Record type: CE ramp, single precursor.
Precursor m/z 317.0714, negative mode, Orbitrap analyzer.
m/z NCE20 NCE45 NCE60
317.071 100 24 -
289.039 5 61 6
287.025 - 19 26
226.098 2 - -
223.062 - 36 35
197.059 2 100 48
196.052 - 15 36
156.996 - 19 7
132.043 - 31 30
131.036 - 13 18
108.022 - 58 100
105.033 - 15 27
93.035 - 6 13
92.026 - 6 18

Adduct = [M-H]-
Fragments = 289.039 C12H9N4O3S-; 287.025 C12H7N4O3S-; 156.996 C6H5O3S-; 132.043 C6H4N4-; 131.036 C6H3N4-; 93.035 C6H5O-
Formula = C14H14N4O3S
Smiles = CCOc1ccccc1S(=O)(=O)Nc1cnc2ccnn2c1
